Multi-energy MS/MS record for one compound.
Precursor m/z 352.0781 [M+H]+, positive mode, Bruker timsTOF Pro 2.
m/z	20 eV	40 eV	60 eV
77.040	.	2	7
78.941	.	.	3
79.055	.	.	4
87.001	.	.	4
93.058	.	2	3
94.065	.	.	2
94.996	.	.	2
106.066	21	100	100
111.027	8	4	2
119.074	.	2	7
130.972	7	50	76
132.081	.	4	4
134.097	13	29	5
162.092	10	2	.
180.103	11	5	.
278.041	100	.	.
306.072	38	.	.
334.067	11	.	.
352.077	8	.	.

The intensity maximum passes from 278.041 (C14H13ClNOS+) at low energy to 106.066 (C7H8N+) at high energy.
Formula	C17H18ClNO3S
Smiles	CC(Cc1ccc(NC(=O)CCc2ccc(Cl)s2)cc1)C(=O)O
